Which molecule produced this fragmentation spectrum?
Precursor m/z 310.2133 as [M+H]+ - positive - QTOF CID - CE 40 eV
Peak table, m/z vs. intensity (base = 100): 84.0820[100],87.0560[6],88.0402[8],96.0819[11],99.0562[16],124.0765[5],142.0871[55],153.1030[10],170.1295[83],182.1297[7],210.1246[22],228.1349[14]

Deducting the [M+H]+ adduct from the precursor gives 310.2133 - 1.0073 = 309.2060 Da.
Tolerance 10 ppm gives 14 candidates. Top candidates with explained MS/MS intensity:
C9H27N9OS +0.3 ppm, 34%
C16H27N3O3 +2.5 ppm, 70%
C10H28N7O2P +5.9 ppm, 57%
C9H24FN9O2 +7.5 ppm, 64%
Final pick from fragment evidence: C16H27N3O3, at +2.5 ppm, RDBE 5.
Diagnostic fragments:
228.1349 C10H18N3O3+, loss of C6H10
210.1246 C10H16N3O2+, loss of C6H12O
170.1295 C8H16N3O+, loss of C8H12O2
153.1030 C8H13N2O+, loss of C8H15NO2
142.0871 C7H12NO2+, loss of C9H16N2O
99.0562 C4H7N2O+, loss of C12H21NO2
96.0819 C6H10N+, loss of C10H18N2O3
88.0402 C3H6NO2+, loss of C13H22N2O
84.0820 C5H10N+, loss of C11H18N2O3; tetrahydropyridinium (piperidine type)
Taken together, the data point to O=C(COC1CCCCC1)N1CCCC(N2CCNC2=O)C1 (C16H27N3O3).
